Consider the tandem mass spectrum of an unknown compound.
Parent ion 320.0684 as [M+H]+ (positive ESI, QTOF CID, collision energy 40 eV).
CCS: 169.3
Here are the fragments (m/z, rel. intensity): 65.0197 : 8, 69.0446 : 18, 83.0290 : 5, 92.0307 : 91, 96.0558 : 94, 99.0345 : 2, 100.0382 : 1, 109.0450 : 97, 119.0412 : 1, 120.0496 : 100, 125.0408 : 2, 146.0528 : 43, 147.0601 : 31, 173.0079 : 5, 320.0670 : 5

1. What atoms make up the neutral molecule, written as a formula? C12H12F3N3O2S
2. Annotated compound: N-[1-(2,2-difluoroethyl)-1H-pyrazol-4-yl]-4-fluoro-2-methylbenzene-1-sulfonamide
3. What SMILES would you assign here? c1nn(CC(F)F)cc1NS(=O)(=O)c1ccc(F)cc1C
